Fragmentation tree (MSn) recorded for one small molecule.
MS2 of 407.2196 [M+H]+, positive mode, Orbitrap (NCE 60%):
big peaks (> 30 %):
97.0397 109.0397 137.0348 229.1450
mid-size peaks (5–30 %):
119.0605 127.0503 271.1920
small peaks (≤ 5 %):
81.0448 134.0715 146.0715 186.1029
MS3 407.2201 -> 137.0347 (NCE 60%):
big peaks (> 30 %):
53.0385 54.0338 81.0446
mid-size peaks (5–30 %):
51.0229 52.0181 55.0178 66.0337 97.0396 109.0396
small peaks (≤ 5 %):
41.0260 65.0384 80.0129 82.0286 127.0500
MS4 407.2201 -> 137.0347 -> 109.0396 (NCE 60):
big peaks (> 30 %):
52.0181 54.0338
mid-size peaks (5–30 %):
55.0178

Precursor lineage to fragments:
C22H27N6O2+ -(C16H22N4)-> C6H5N2O2+ -(CO)-> C5H5N2O+
formula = C22H26N6O2
smiles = CC(C)n1c(N2CC3CN(C(=O)Cn4ncccc4=O)CC3C2)nc2ccccc21
